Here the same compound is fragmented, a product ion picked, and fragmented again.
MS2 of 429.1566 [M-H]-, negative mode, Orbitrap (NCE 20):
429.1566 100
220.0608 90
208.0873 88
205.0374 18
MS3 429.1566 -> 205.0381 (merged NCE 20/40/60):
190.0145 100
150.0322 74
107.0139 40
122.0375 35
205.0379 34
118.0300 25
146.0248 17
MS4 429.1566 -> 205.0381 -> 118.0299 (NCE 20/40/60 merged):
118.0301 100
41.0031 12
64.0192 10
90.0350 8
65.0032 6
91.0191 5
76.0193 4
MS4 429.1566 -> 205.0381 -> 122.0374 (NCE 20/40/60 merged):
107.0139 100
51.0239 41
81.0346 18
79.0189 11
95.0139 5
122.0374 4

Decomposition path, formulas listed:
C24H21N4O4- -(C14H14N3)-> C10H7NO4- -(C3H3O3)-> C7H4NO-
C24H21N4O4- -(C14H14N3)-> C10H7NO4- -(C3HNO2)-> C7H6O2-
Which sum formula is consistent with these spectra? C24H22N4O4. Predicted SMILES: COc1ccc(C(=O)NCC(=O)Nc2ccc(-n3cnc4ccccc43)cc2)cc1OC.
